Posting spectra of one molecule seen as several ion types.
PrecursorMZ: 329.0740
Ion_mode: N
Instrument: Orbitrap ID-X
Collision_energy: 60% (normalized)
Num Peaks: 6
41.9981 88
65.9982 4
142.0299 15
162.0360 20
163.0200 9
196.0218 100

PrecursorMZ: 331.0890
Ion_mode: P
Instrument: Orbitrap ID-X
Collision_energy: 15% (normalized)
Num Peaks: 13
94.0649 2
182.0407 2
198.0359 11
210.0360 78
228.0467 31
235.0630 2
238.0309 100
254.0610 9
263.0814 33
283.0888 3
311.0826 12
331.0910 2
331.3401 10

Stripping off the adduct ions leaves 330.0813 from 329.0740 as [M-H]-, 330.0817 from 331.0890 as [M+H]+.
{"formula": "C17H12F2N2O3", "fragments": "from the [M+H]+ precursor, 311.0826 C17H12FN2O3+, 263.0814 C16H11N2O2+, 238.0309 C11H6F2NO3+, 210.0360 C10H6F2NO2+, 198.0359 C9H6F2NO2+", "smiles": "O=C(CN1C(=O)c2ccccc2C(F)(F)C1=O)Nc1ccccc1"}
